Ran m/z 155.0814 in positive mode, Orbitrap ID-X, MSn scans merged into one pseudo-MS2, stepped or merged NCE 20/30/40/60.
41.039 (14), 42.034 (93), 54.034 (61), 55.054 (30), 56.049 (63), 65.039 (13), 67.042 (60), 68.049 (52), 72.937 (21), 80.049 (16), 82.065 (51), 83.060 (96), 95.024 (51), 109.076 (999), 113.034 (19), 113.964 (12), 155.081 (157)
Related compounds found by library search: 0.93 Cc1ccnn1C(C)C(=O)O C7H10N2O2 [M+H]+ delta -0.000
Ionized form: [M+H]+
Formulas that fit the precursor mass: C7H10N2O2 (-0.7 ppm)
Which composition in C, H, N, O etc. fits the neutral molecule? C7H10N2O2
Main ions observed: 109.076 C6H9N2+; 95.024 C4H3N2O+; 83.060 C4H7N2+
Give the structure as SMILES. Cc1cnn(C(C)C(=O)O)c1
